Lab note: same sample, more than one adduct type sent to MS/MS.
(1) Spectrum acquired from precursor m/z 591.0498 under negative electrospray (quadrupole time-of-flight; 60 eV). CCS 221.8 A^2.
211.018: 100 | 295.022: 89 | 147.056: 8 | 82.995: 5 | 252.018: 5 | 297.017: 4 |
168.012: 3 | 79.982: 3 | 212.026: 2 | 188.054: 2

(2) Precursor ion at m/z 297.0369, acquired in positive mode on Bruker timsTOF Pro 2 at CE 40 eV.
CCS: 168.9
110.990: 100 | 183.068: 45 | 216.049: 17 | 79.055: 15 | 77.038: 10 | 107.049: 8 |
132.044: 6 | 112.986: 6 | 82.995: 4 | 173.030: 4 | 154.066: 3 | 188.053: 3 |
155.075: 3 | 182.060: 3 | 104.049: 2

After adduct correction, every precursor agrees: 296.0285 from 591.0498 as [2M-H]-, 296.0296 from 297.0369 as [M+H]+.
Formula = C12H12N2O3S2
Fragments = from the [2M-H]- precursor, 295.022 C12H11N2O3S2-, 211.018 C8H7N2O3S-, 168.012 C7H6NO2S-, 82.995 C4H3S-
Smiles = Cc1ccc(NC(=O)c2ccsc2)cc1S(N)(=O)=O
